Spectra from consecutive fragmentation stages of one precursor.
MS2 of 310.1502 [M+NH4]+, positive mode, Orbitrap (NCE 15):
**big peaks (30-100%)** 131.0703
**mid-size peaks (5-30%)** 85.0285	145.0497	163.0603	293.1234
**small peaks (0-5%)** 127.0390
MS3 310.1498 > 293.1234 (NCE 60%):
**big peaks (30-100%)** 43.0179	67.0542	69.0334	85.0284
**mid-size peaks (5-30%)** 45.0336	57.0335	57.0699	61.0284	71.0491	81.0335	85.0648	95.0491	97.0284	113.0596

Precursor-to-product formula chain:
C12H24NO8+ -(H3N)-> C12H21O8+
Question: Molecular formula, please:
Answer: C12H20O8
Question: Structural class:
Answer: Fatty acyl glycosides
Question: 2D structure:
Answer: CC1(C)COC(=O)C1OC1OC(CO)C(O)C(O)C1O
Question: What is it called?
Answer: Pantoyl lactone glucoside
Question: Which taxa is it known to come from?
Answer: Lygodium japonicum
